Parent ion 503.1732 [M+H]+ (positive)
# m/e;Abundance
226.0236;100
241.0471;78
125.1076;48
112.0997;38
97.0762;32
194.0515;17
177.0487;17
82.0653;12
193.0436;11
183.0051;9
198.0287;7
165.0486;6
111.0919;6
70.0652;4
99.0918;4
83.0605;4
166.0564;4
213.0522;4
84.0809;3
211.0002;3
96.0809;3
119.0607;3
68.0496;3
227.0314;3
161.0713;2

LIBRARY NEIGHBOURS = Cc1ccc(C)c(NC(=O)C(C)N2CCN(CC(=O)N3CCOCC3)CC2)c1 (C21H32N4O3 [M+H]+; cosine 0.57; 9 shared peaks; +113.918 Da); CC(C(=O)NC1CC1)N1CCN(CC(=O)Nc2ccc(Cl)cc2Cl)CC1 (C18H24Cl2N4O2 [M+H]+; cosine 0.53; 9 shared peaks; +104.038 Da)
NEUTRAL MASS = 502.1643
FORMULA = C23H30N6OS3
PRECURSOR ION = C23H31N6OS3+
FRAGMENTS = 241.0471 C10H13N2OS2+, 125.1076 C7H13N2+, 112.0997 C6H12N2+
GROUPS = amide; tertiary amine; thioether; benzene ring; pyridine; piperazine; imidazole
SMILES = Cc1cc(SC)c(NC(=O)CN2CCN(CCSc3nc4ccccc4[nH]3)CC2)c(SC)n1
INSTRUMENT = Orbitrap ID-X
COLLISION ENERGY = 60% (normalized)
